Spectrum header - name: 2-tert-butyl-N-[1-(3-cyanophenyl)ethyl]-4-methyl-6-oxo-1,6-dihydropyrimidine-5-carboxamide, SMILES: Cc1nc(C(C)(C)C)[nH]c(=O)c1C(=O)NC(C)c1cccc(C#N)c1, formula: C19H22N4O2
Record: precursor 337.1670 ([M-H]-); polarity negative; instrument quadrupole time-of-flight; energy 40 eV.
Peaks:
136.1007 10
164.0956 43
165.1035 100
191.0825 10
192.0892 8
304.1323 24
322.1425 15
337.1668 56
CCS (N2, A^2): 193.1
